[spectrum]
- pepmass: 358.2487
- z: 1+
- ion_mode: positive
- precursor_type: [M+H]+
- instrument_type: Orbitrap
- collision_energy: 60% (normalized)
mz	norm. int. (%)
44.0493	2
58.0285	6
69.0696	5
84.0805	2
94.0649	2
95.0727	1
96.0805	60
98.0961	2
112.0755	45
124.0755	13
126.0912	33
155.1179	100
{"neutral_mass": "357.2416", "precursor_ion": "C21H32N3O2+", "fragments": "155.1179 C8H15N2O+; 126.0912 C7H12NO+; 124.0755 C7H10NO+; 112.0755 C6H10NO+; 96.0805 C6H10N+", "formula": "C21H31N3O2", "rdbe": "8", "groups": "amide, tertiary amine, benzene ring, piperidine", "smiles": "C(c1ccccc1)C1CCN(C(=O)CN2CCC(C(=O)NC)CC2)CC1"}
